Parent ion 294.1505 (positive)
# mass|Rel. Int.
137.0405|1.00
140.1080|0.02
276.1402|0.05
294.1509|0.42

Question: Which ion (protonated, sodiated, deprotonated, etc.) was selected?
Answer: [M+H]+
Question: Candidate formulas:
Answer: C16H20FNO3 (+1.7 ppm), C13H21F2NO4 (-2.2 ppm), C10H21FN5O2P (+5.2 ppm), C16H23NO2S (-5.9 ppm), C9H17F2N7O2 (+7.0 ppm); 18 CHNOPSFCl formulas within 10 ppm
Question: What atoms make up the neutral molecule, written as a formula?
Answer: C16H20FNO3
Question: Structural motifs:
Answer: carboxylic acid; amide; benzene ring; aryl fluoride
Question: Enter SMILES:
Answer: C1(CC(=O)O)CCCN(C(=O)c2ccc(C)cc2F)CC1
Question: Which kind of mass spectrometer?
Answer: Bruker timsTOF Pro 2
Question: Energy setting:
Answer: 20 eV
Question: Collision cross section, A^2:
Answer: 166.3
